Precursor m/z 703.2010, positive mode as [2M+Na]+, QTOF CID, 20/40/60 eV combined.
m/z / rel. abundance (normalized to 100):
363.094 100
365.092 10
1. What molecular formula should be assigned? C19H17FN2OS
